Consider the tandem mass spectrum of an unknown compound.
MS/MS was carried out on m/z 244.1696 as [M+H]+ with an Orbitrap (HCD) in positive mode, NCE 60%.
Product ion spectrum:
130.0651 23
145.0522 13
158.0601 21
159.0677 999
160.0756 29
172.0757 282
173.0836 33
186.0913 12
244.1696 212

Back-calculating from [M+H]+, 244.1696 - 1.0073 yields a neutral mass of 243.1623 Da.
Note: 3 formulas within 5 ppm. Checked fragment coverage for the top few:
C16H21NO 0.0 ppm, 100%
C6H19F2N7O +1.7 ppm, 3%
C13H22FNO2 -4.7 ppm, 0%
Most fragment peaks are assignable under C16H21NO, so it is kept (0.0 ppm, RDBE 7).
Interpreting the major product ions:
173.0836 C11H11NO+, loss of C5H11
172.0757 C11H10NO+, loss of C5H12
159.0677 C10H9NO+, loss of C6H13
We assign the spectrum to 2-heptylquinolin-4(1H)-one, formula C16H21NO, SMILES CCCCCCCc1cc(=O)c2ccccc2[nH]1.
Class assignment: Organoheterocyclic compounds / Quinolines and derivatives
Known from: Ruta graveolens, Pseudomonas aeruginosa
